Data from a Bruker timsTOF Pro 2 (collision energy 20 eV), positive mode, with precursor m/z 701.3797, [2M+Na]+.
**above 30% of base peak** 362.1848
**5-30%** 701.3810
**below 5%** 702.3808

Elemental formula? C20H25N3O2
Degrees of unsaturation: 10
